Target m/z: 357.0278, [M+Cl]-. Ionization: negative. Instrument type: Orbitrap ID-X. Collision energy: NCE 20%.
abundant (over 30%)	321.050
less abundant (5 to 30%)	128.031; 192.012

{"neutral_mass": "322.0588", "candidate_formulas": "C15H12F2N2O2S (-1.1 ppm), C23H8F2 (-3.1 ppm), C11H21Cl2FO3S (+3.6 ppm), C7H20Cl2N6S2 (+5.0 ppm); 49 CHNOPSFCl formulas within 5 ppm", "formula": "C15H12F2N2O2S", "precursor_ion": "C15H12ClF2N2O2S-", "fragments": "321.050 C15H11F2N2O2S-; 192.012 C9H6NO2S-", "rdbe": "10", "smiles": "c1(NC(=S)NCc2ccc3c(c2)OCO3)cc(F)cc(F)c1"}
